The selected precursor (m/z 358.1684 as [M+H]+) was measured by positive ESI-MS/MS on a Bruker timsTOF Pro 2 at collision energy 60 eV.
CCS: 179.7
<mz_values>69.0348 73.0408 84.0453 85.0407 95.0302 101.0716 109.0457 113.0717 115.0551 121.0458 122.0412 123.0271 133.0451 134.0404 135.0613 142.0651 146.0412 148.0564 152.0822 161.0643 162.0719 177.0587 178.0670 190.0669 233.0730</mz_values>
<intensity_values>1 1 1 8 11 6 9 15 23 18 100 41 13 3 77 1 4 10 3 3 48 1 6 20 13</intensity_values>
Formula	C18H20FN5O2
Smiles	O=C(NCCCn1ccnc1)NCCc1coc(-c2ccc(F)cc2)n1
